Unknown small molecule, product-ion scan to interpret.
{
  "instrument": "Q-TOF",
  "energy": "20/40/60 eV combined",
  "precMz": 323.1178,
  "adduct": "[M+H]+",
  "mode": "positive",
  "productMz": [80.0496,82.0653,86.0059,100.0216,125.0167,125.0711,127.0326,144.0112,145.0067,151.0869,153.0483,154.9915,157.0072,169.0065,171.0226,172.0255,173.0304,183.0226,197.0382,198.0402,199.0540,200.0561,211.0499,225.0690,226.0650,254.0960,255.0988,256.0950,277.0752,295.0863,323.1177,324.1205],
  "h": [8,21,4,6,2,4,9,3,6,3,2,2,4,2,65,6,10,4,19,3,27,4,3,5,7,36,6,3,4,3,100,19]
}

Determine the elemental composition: C14H18N4O3S. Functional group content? ester; tertiary amine; aniline nitrogen; piperazine; thiazole. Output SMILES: CCOC(=O)c1cnc(N2CCN(Cc3ccon3)CC2)s1.
